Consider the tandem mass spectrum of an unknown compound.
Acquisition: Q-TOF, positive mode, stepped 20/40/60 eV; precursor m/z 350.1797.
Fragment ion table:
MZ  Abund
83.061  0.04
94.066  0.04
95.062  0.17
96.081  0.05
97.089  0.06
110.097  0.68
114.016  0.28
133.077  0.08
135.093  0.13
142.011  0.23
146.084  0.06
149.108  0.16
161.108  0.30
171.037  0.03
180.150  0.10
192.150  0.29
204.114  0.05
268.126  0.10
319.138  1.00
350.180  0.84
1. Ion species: [M+H]+
2. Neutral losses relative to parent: CH5N (methylamine) to 319.138
3. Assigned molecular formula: C17H21F2N5O
4. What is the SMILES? CN1CCCC(CNC(=O)c2ncc(F)cc2F)C1c1ccnn1C
